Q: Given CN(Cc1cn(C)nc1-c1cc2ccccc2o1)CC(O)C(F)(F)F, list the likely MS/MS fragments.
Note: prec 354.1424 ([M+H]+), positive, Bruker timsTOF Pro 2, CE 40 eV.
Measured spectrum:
80.050:54 115.055:46 132.045:27 142.065:40 143.049:31 156.081:52 166.065:28 168.069:41 170.061:95 183.092:119 184.075:49 211.087:999
Collision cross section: 174.8
